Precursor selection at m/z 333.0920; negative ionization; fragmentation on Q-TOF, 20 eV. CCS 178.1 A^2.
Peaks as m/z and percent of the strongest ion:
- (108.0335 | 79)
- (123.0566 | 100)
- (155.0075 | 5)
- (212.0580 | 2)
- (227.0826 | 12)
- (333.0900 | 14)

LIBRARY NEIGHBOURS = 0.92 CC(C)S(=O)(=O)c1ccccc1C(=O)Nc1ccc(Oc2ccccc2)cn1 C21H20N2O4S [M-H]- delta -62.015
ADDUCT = [M-H]-
CANDIDATE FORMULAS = C16H18N2O4S (+1.6 ppm), C14H20FO6P (+3.4 ppm), C9H13ClF2N10 (+3.4 ppm), C12H18N2O9 (-5.8 ppm), C16H18F4OS (-6.5 ppm); 87 CHNOPSFCl formulas within 10 ppm
FORMULA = C16H18N2O4S
SMILES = COc1ccc(NC(=O)c2ccccc2S(=O)(=O)C(C)C)cn1
